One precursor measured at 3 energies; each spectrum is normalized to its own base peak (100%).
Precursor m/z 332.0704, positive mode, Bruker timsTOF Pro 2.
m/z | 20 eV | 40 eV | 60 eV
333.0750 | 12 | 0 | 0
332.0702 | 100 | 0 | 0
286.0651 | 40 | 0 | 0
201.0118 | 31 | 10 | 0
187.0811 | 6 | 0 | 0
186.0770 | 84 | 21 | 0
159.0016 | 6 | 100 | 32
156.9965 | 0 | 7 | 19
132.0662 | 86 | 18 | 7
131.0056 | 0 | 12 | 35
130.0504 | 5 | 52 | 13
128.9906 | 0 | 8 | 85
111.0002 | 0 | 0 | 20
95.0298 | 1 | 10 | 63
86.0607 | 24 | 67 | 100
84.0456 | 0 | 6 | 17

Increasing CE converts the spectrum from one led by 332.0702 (C14H16ClFNO5+) to one led by 86.0607 (C4H8NO+).
Precursor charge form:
[M+H]+
Which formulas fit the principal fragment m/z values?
286.0651 C13H14ClFNO3+, 201.0118 C9H7ClFO2+, 159.0016 C7H5ClFO+, 132.0662 C5H10NO3+, 131.0056 C6H5ClF+, 130.0504 C5H8NO3+, 128.9906 C6H3ClF+, 95.0298 C6H4F+
Which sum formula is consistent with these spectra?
C14H15ClFNO5
Output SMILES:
O=C(O)C1CN(C(=O)CCOc2ccc(F)cc2Cl)CCO1
